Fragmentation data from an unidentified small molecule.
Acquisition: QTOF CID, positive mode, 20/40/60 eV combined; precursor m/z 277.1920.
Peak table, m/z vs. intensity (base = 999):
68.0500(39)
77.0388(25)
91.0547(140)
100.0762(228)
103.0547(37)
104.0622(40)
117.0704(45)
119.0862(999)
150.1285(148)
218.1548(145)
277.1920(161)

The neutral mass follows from [M+H]+ as 277.1920 - 1.0073 = 276.1847 Da.
Mass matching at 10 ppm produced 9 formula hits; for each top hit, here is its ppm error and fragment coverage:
C13H25FN2O3 -0.7 ppm, 14%
C16H24N2O2 +3.4 ppm, 100%
C9H21FN8O +9.0 ppm, 33%
Record: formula C16H24N2O2; mass accuracy +3.4 ppm; RDBE 6; chosen by fragment support.
Candidate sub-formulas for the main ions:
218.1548 C14H20NO+, loss of C2H5NO
150.1285 C10H16N+, loss of C6H9NO2
119.0862 C9H11+, loss of C7H14N2O2
117.0704 C9H9+, loss of C7H16N2O2
104.0622 C8H8+, loss of C8H17N2O2
103.0547 C8H7+, loss of C8H18N2O2
100.0762 C5H10NO+, loss of C11H15NO
91.0547 C7H7+, loss of C9H18N2O2; benzyl/tropylium
68.0500 C4H6N+, loss of C12H19NO2
Substructures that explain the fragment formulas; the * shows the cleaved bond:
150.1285 *N(C)Cc1cc(C)ccc1C
119.0862 *Cc1cc(C)ccc1C
117.0704 *Cc1cc(C)ccc1C
104.0622 *c1cc(C)ccc1C
Structure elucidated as COC1CNC(C(=O)N(C)Cc2cc(C)ccc2C)C1; its formula is C16H24N2O2.
